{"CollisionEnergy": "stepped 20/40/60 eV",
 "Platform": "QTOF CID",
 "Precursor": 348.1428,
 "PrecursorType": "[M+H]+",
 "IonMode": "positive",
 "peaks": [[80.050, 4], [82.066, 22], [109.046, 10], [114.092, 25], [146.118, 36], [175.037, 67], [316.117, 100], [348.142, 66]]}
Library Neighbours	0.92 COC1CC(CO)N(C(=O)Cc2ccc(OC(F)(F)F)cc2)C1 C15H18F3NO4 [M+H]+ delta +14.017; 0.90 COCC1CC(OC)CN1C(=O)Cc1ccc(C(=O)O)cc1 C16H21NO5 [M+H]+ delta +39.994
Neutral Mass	347.1344
Candidate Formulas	C14H25F4NS2 (-2.7 ppm), C16H20F3NO4 (+3.1 ppm), C12H22F4N3O2P (-8.8 ppm), C16H26ClNO3S (+9.6 ppm); 65 CHNOPSFCl formulas within 10 ppm
Formula	C16H20F3NO4
Neutral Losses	CH4O (methanol) to 316.117
Smiles	COCC1CC(OC)CN1C(=O)Cc1ccc(OC(F)(F)F)cc1
Name	1-[(2S,4R)-4-methoxy-2-(methoxymethyl)pyrrolidin-1-yl]-2-[4-(trifluoromethoxy)phenyl]ethan-1-one
